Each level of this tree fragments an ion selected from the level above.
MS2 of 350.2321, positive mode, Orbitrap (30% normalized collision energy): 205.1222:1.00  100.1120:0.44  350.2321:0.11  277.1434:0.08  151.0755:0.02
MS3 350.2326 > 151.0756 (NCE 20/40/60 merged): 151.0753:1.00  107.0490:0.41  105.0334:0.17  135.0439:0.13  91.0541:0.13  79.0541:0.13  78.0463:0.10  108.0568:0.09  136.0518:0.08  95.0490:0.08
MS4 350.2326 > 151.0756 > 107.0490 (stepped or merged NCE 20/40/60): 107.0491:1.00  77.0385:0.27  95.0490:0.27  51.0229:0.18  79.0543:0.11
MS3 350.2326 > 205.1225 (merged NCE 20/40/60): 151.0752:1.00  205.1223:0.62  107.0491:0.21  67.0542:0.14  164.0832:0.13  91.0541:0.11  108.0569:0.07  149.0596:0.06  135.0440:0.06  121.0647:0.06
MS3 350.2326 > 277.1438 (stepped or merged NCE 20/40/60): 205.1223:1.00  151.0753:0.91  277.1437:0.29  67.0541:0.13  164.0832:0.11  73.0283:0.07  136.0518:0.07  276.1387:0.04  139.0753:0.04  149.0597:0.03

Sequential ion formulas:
C20H32NO4+ -(C11H21NO2)-> C9H11O2+ -(C2H4O)-> C7H7O+
C20H32NO4+ -(C7H15NO2)-> C13H17O2+
C20H32NO4+ -(C4H11N)-> C16H21O4+
Question: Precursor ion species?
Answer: [M+H]+
Question: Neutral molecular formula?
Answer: C20H31NO4
Question: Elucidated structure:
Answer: CCN(CC)CCOC(=O)C1(c2ccc(OC)c(OC)c2)CCCC1
